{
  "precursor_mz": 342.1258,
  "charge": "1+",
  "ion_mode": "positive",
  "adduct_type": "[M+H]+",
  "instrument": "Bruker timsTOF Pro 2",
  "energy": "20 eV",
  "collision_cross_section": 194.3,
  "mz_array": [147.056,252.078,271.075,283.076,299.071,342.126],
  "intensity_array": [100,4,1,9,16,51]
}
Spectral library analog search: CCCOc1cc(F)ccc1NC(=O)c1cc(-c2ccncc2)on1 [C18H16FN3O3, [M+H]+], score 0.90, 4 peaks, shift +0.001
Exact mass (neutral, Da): 341.1176
Based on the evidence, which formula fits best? C18H16FN3O3
Inferred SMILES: c1cncc(-c2cc(C(=O)Nc3cc(F)ccc3OC(C)C)no2)c1
State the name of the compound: N-[5-fluoro-2-(propan-2-yloxy)phenyl]-5-(pyridin-3-yl)-1,2-oxazole-3-carboxamide
